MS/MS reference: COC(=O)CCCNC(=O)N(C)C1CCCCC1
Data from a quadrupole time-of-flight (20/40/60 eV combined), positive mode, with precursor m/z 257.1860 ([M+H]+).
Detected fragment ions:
83.086,96 = C6H11+;
86.060,6 = C4H8NO+;
100.076,5 = C5H10NO+;
101.060,4 = C5H9O2+;
112.039,3 = C5H6NO2+;
114.128,9 = C7H16N+;
140.107,100 = C8H14NO+;
144.066,4 = C6H10NO3+;
257.186,11 = C13H25N2O3+
